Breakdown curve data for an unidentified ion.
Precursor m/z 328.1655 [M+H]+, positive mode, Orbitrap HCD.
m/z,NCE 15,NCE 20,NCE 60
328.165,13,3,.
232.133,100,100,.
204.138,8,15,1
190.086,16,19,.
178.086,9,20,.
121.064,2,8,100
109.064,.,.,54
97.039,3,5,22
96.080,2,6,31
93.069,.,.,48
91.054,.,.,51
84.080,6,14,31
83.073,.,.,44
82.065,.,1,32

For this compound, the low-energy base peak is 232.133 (C14H18NO2+) and the high-energy base peak is 121.064 (C8H9O+).
FRAGMENTS	232.133 C14H18NO2+, 204.138 C13H18NO+, 190.086 C11H12NO2+, 178.086 C10H12NO2+, 121.064 C8H9O+, 109.064 C7H9O+, 97.039 C4H5N2O+, 96.080 C6H10N+
FORMULA	C18H21N3O3
SMILES	Cc1cccc(OCC(=O)N2CCC(Oc3cnccn3)CC2)c1
